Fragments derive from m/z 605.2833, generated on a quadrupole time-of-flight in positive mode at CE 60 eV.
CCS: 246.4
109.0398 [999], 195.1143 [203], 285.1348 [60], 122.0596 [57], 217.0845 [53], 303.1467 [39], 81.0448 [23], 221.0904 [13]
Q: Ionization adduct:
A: [2M+H]+
Q: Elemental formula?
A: C15H18N4O3
Q: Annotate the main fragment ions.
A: 285.1348 C15H17N4O2+; 195.1143 C10H15N2O2+; 109.0398 C5H5N2O+
Q: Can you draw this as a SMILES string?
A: Cc1nc(C(=O)Nc2ccc(OCC(=O)N(C)C)cc2)c[nH]1
